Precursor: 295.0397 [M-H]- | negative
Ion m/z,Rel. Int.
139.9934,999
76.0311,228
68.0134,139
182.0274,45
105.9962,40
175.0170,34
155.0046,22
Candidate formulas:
C12H12N2O5S (+1.0 ppm), C8H3F3N10 (-8.3 ppm), C8H13F5N2S2 (+9.9 ppm); 70 CHNOPSFCl formulas within 10 ppm
Anyone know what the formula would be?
C12H12N2O5S
Top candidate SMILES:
CC(NS(=O)(=O)c1ccc(C(=O)O)cc1)c1ccon1
MS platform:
Bruker timsTOF Pro 2
CE:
40 eV
CCS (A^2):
175.2
